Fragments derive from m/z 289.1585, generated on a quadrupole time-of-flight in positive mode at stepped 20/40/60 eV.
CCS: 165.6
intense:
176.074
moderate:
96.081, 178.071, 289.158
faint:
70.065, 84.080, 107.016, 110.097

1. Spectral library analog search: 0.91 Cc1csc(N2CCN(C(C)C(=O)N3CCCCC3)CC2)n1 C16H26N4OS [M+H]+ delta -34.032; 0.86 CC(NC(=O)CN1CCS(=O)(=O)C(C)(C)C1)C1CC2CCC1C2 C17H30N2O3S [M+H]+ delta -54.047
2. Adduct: [M+H]+
3. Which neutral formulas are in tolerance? C21H20O (-0.7 ppm), C13H24N2O3S (+1.6 ppm), C15H25ClO3 (+6.9 ppm), C15H22F2O3 (-8.6 ppm); 18 CHNOPSFCl formulas within 10 ppm
4. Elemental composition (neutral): C13H24N2O3S
5. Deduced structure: CC(C(=O)N1CCCCC1)N1CCCS(=O)(=O)CC1
6. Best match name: 4-[1-oxo-1-(piperidin-1-yl)propan-2-yl]-1lambda6,4-thiazepane-1,1-dione
